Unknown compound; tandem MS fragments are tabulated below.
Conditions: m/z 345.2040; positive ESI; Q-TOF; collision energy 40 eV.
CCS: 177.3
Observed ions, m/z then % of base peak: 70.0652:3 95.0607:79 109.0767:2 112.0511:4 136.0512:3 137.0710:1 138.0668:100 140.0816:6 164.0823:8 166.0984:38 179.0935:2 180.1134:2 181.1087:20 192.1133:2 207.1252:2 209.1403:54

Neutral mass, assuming [M+H]+: 345.2040 - 1.0073 = 344.1967 Da.
Of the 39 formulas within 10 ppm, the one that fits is C17H24N6O2 (+1.9 ppm, RDBE 9).
Main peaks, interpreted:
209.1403 C10H17N4O+, loss of C7H8N2O
181.1087 C8H13N4O+, loss of C9H12N2O
166.0984 C8H12N3O+, loss of C9H13N3O
164.0823 C8H10N3O+, loss of C9H15N3O
140.0816 C6H10N3O+, loss of C11H15N3O
138.0668 C6H8N3O+, loss of C11H17N3O
95.0607 C5H7N2+, loss of C12H18N4O2
Substructure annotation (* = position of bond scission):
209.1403 *N1CCN(c2nccc(OCC)n2)CC1
181.1087 *Oc1ccnc(N2CCN(*)CC2)n1
140.0816 *N(*)c1nccc(OCC)n1
138.0668 *N(*)c1nccc(OCC)n1
Identified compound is 1-[4-(4-ethoxypyrimidin-2-yl)piperazin-1-yl]-3-(1-methyl-1H-pyrazol-4-yl)propan-1-one; C17H24N6O2; c1(OCC)ccnc(N2CCN(C(=O)CCc3cnn(C)c3)CC2)n1
